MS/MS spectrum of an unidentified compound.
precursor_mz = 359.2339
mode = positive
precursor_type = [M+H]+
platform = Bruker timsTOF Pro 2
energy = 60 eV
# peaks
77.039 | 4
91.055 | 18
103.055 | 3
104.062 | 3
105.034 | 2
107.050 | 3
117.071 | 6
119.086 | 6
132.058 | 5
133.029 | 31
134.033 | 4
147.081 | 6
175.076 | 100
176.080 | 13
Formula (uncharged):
C21H30N2O3
Identify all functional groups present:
amide; tertiary amine; benzene ring; piperidine
Proper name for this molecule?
4-[1-(2,2-dimethyl-2,3-dihydro-1-benzofuran-5-carbonyl)piperidin-4-yl]-1,4-oxazepane
SMILES:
CC1(C)Cc2cc(C(=O)N3CCC(N4CCCOCC4)CC3)ccc2O1
